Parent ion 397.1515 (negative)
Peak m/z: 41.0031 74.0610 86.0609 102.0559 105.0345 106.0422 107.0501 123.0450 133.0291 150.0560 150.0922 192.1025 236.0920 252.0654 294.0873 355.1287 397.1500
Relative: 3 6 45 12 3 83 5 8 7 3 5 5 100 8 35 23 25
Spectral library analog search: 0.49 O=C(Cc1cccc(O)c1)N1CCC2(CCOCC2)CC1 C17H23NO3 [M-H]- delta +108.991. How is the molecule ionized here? [M-H]-. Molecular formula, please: C20H22N4O5. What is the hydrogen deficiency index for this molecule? 12. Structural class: Depsides and depsidones. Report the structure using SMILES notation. CN(C)C(=O)COC(=O)Cc1ccc(OC(=O)c2ccc(N=C(N)N)cc2)cc1. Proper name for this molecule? Camostat Mesilate. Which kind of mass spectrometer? Orbitrap ID-X, MSn scans merged into one pseudo-MS2. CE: merged NCE 20/30/40/60.
